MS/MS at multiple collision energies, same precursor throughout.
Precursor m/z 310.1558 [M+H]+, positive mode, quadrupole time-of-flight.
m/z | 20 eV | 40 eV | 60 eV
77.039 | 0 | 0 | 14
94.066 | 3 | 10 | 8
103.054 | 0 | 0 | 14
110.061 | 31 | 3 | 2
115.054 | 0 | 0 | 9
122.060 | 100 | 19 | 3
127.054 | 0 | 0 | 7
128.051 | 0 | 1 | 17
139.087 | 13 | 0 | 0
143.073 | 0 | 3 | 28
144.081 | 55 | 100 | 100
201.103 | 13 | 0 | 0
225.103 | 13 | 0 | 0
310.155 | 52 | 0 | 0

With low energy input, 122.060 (C7H8NO+) is the prominent product ion; with high energy input, 144.081 (C10H10N+) is.
Molecular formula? C18H19N3O2
Inferred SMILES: Cn1cc(CC(=O)NCc2cnc(C3CC3)o2)c2ccccc21
